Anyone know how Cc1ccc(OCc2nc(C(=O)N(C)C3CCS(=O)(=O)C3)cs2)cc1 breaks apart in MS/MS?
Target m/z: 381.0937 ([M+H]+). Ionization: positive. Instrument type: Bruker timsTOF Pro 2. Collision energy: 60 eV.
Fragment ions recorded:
LARGE [30-100%]: 96.999; 124.994. MEDIUM [5-30%]: 68.980; 69.987; 91.055; 95.991; 98.006; 121.065; 132.058; 163.021; 173.030; 181.044.
Ion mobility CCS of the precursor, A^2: 186.8
